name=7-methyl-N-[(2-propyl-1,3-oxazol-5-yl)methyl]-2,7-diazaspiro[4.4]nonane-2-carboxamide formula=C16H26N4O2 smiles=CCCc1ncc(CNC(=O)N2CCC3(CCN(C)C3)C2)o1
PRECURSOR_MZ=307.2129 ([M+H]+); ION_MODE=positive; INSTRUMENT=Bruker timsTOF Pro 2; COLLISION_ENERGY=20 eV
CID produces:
# tall [above 30% of base peak]
124.076 [C7H10NO+],167.119 [C9H15N2O+],184.145 [C9H18N3O+],307.213 [C16H27N4O2+]
# medium [5-30%]
112.076 [C6H10NO+],196.145 [C10H18N3O+],238.156 [C12H20N3O2+]
Ion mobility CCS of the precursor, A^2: 171.2
